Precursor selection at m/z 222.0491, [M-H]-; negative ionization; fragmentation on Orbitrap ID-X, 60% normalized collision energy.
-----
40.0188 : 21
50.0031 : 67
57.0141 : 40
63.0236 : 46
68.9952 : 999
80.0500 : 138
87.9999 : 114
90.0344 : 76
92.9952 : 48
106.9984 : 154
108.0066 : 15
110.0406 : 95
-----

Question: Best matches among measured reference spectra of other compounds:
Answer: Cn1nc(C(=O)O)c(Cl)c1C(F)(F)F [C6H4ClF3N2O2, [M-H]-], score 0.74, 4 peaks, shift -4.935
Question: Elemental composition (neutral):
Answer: C7H8F3N3O2
Question: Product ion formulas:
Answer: 68.9952 CF3-
Question: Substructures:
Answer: carboxylic acid; trifluoromethyl
Question: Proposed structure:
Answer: CC(C)n1nnc(C(=O)O)c1C(F)(F)F
